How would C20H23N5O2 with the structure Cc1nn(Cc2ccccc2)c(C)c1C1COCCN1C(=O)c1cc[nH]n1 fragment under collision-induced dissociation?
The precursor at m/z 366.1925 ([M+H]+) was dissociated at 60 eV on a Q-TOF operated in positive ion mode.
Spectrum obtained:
0-5% at m/z 86.0607; 138.0671.
5-30% at m/z 94.0408.
30-100% at m/z 91.0550; 95.0250.
CCS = 187.6
